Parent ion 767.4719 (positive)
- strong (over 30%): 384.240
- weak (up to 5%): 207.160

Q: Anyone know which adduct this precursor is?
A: [2M+H]+
Q: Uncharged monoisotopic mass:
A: 383.2321
Q: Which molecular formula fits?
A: C21H29N5O2
Q: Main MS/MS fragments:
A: 384.240 C21H30N5O2+; 207.160 C11H19N4+
Q: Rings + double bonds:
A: 10
Q: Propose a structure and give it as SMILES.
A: C(=O)(NCc1ccc(C)cc1OC)N1CCCCC1c1nnc2n1CCCC2
Q: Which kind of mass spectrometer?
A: Bruker timsTOF Pro 2
Q: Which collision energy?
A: 20 eV
Q: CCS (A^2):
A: 273.4
